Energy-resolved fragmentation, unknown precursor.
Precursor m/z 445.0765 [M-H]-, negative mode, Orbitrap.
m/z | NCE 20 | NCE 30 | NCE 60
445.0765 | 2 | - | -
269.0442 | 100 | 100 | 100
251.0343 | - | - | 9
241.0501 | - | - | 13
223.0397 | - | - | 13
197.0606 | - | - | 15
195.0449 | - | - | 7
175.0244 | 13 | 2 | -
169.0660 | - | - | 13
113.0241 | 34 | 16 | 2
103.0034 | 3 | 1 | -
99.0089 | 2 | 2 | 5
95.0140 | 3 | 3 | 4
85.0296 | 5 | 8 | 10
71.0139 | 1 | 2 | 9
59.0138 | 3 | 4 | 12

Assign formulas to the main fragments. 269.0442 C15H9O5-, 241.0501 C14H9O4-, 223.0397 C14H7O3-, 175.0244 C6H7O6-, 113.0241 C5H5O3-, 85.0296 C4H5O2-, 59.0138 C2H3O2-. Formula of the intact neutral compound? C21H18O11. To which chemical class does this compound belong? Phenylpropanoids and polyketides > Flavonoids > Flavonoid glycosides. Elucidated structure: O=C(O)C1OC(Oc2cc3oc(-c4ccccc4)cc(=O)c3c(O)c2O)C(O)C(O)C1O. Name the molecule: Baicalin.
